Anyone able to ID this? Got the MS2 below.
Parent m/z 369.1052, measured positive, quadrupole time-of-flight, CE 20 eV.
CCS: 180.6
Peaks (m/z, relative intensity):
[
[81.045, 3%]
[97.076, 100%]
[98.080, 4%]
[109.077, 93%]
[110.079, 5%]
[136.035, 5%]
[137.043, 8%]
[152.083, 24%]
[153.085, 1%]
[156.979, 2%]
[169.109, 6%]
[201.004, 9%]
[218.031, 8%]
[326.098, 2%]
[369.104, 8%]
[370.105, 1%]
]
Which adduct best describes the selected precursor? [M+H]+
Uncharged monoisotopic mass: 368.0977
Formula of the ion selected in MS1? C15H21N4O3S2+
Main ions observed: 218.031 C8H12NO2S2+, 152.083 C7H10N3O+, 137.043 C8H9S+, 109.077 C6H9N2+, 97.076 C5H9N2+
Fragment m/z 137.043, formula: C8H9S+
From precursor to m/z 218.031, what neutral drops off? C7H9N3O
Elemental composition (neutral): C15H20N4O3S2
Count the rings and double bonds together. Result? 8
What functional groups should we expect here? sulfone, urea, thiophene, pyrazole
Any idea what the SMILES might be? CCn1cc(CNC(=O)NC2CC(C)S(=O)(=O)c3sccc32)cn1
